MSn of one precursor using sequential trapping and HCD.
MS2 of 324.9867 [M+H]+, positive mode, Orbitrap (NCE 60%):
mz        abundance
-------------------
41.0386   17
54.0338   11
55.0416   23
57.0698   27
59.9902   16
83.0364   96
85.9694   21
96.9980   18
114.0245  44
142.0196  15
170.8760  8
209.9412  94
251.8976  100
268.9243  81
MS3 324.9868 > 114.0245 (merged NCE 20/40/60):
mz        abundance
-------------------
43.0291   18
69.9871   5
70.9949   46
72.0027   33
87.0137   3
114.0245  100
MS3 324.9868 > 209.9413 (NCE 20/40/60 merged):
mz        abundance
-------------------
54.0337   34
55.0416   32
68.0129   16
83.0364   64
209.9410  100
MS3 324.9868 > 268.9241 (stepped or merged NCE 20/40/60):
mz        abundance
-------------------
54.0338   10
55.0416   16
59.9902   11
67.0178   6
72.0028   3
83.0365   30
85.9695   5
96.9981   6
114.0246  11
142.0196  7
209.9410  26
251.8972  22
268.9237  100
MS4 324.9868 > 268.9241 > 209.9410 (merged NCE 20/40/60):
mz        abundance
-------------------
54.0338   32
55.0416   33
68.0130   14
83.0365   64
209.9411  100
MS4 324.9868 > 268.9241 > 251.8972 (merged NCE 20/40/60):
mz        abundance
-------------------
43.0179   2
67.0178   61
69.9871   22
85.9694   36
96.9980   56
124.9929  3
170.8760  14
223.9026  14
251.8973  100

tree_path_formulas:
C9H14IN2OS+ -(C5H8IO)-> C4H6N2S+
C9H14IN2OS+ -(C4H8)-> C5H6IN2OS+ -(CHNS)-> C4H5INO+
C9H14IN2OS+ -(C4H8)-> C5H6IN2OS+ -(H3N)-> C5H3INOS+
- What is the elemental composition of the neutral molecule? C9H13IN2OS
- Canonical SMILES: CCCCSc1nc(=O)c(I)c(C)[nH]1
